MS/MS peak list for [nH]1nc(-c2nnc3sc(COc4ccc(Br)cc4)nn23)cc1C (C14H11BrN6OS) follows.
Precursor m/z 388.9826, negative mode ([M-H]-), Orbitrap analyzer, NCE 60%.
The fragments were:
peak(57.9750, 43); peak(65.0139, 6) C3HN2-; peak(78.9182, 15) Br-; peak(81.9750, 6); peak(106.0404, 100); peak(148.0619, 4); peak(170.9441, 17)
